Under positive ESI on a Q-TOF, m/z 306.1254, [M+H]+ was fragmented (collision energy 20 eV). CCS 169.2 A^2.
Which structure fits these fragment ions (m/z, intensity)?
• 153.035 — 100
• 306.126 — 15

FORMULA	C15H16FN3O3
FRAGMENTS	153.035 C8H6FO2+
SMILES	COc1cc(C(=O)N2CCC(c3nc(C)no3)C2)ccc1F
